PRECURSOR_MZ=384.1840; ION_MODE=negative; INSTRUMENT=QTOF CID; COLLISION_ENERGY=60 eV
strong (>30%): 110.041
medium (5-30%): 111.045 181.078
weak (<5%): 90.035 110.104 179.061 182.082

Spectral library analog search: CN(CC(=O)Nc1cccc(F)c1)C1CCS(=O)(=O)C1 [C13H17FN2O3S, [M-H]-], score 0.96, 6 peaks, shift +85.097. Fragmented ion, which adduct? [M-H]-. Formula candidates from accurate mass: C20H24FN5O2 (-0.3 ppm), C22H28ClN3O (-2.1 ppm), C17H30F3NO3S (+3.7 ppm), C18H29FN3O3P (-4.6 ppm), C17H34ClFNO3P (-9.4 ppm); 57 CHNOPSFCl formulas within 10 ppm. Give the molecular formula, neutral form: C20H24FN5O2. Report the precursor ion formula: C20H23FN5O2-. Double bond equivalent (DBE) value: 11. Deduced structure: Cc1nn(CCC#N)c(C)c1CCC(=O)N(C)CC(=O)Nc1cccc(F)c1. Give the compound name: 3-[1-(2-cyanoethyl)-3,5-dimethyl-1H-pyrazol-4-yl]-N-{[(3-fluorophenyl)carbamoyl]methyl}-N-methylpropanamide.
